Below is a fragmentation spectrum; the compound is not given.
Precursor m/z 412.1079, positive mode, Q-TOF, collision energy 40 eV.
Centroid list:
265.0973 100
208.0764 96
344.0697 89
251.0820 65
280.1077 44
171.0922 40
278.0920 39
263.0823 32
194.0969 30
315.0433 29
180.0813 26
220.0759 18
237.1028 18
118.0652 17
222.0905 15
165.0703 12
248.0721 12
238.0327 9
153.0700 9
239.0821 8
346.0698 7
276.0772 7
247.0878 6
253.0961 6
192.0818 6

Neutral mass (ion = [M+H]+): 412.1079 - 1.0073 = 411.1006 Da.
Candidates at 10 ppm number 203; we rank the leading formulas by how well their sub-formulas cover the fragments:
C19H23ClFN3S2 +0.1 ppm, 100%
C17H11F2N9O2 +0.6 ppm, 100%
C18H15FN7O2P -0.6 ppm, 100%
C19H17N5O4S +1.2 ppm, 100%
Tie-break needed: C19H17N5O4S = C17H11F2N9O2 on fragment coverage. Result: C19H17N5O4S (+1.2 ppm, RDBE 14).
Sub-formulas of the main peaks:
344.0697 C16H14N3O4S+, loss of C3H4N2
315.0433 C15H11N2O4S+, loss of C4H7N3
171.0922 C11H11N2+, loss of C8H7N3O4S
118.0652 C8H8N+, loss of C11H10N4O4S
Answer: C19H17N5O4S, O=c1[nH]c(=O)c2cc(S(=O)(=O)NCc3cccc(Cn4ccnc4)c3)ccc2[nH]1
